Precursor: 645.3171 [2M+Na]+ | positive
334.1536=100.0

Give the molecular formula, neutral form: C18H21N3O2
Can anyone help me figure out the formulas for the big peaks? 334.1536 C18H21N3NaO2+
Double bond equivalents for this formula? 10
MS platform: Bruker timsTOF Pro 2
Collision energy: 20 eV
CCS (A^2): 268.7
